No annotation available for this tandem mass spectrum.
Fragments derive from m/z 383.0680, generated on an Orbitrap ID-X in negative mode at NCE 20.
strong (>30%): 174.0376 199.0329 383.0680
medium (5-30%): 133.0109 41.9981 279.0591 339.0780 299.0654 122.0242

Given [M-H]-, one obtains M = 383.0680 + 1.0073 = 384.0753 Da.
Accurate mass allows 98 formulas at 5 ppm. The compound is C17H15F3N2O3S (-0.7 ppm, 10 rings plus double bonds).
Product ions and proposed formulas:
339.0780 C16H14F3N2OS-, loss of carbon dioxide (CO2)
174.0376 C7H6F2NO2-, loss of C10H8FNOS
133.0109 C5H3F2O2-, loss of C12H11FN2OS
122.0242 C6H4NO2-, loss of C11H10F3NOS
41.9981 CNO-, loss of C16H14F3NO2S; cyanate
Structural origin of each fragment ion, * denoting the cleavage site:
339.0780 *C1CN(C(=O)c2sc(C)nc2-c2ccccc2)CC1C(F)(F)F
Conclusion: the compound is Cc1nc(-c2ccccc2)c(C(=O)N2CC(C(=O)O)C(C(F)(F)F)C2)s1, formula C17H15F3N2O3S.
